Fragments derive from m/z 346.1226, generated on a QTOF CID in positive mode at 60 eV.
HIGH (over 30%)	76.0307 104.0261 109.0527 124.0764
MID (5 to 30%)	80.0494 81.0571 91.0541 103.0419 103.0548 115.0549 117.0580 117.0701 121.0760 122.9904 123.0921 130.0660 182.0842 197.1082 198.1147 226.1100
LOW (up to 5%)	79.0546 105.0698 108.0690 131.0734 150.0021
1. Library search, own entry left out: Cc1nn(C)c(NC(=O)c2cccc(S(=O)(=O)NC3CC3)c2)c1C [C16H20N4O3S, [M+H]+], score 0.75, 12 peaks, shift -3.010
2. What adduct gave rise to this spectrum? [M+H]+
3. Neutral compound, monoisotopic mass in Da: 345.1147
4. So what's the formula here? C17H19N3O3S
5. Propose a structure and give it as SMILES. CCc1cnccc1NC(=O)c1cccc(S(=O)(=O)NC2CC2)c1
